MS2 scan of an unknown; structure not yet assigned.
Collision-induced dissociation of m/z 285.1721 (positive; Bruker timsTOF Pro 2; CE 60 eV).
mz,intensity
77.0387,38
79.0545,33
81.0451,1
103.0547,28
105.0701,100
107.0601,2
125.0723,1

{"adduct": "[M+H]+", "neutral_mass": "284.1637", "precursor_ion": "C16H21N4O+", "fragments": "105.0701 C8H9+; 103.0547 C8H7+; 79.0545 C6H7+; 77.0387 C6H5+", "formula": "C16H20N4O", "rdbe": "9", "smiles": "Cc1ccc(CNC(=O)CN2CC(n3cccn3)C2)cc1"}
